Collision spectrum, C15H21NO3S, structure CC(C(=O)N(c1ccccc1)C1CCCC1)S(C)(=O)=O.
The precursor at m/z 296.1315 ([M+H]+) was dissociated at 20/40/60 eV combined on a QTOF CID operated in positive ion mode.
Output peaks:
[
  62.990:0.06 (CH3OS+)
  77.039:0.13 (C6H5+)
  78.985:0.06 (CH3O2S+)
  93.057:0.08 (C6H7N+)
  94.065:0.76 (C6H8N+)
  105.070:0.04
  120.045:0.10 (C7H6NO+)
  120.081:0.05 (C8H10N+)
  130.066:0.13 (C9H8N+)
  131.073:0.22 (C9H9N+)
  135.011:0.18 (C4H7O3S+)
  148.076:0.12 (C9H10NO+)
  149.084:0.25 (C9H11NO+)
  210.059:0.25 (C10H12NO2S+)
  228.070:1.00 (C10H14NO3S+)
  230.067:0.07
]
Ion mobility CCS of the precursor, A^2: 163.6
